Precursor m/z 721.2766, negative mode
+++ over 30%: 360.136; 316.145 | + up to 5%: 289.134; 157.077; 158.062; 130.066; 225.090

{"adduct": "[2M-H]-", "formula": "C21H19N3O3", "fragments": "360.136 C21H18N3O3-, 316.145 C20H18N3O-, 289.134 C19H17N2O-", "smiles": "O=C(O)C1Cc2ccccc2CN1C(=O)c1cnn(Cc2ccccc2)c1", "name": "2-(1-benzyl-1H-pyrazole-4-carbonyl)-1,2,3,4-tetrahydroisoquinoline-3-carboxylic acid", "instrument": "Bruker timsTOF Pro 2", "collision_energy": "20/40/60 eV combined", "ccs": "271.1"}
